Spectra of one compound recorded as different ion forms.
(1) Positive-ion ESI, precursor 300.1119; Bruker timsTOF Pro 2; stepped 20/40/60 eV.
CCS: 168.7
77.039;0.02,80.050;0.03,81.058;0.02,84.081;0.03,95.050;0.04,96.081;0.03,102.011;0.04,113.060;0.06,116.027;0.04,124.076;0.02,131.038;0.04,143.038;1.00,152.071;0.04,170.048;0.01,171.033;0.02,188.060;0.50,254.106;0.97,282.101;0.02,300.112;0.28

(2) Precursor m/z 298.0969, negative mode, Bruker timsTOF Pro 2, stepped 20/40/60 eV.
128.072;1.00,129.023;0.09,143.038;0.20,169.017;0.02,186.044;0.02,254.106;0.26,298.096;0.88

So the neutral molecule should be 299.1046 from 300.1119 as [M+H]+; 299.1042 from 298.0969 as [M-H]-.
Q: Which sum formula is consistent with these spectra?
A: C13H18ClN3O3
Q: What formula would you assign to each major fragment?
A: from the [M+H]+ precursor, 254.106 C12H17ClN3O+, 188.060 C7H11ClN3O+, 143.038 C6H8ClN2+, 131.038 C5H8ClN2+, 113.060 C6H9O2+
Q: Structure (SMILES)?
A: Cc1nn(CC(=O)NC(C)(C(=O)O)C2CC2)c(C)c1Cl
Q: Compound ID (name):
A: 2-[2-(4-chloro-3,5-dimethyl-1H-pyrazol-1-yl)acetamido]-2-cyclopropylpropanoic acid
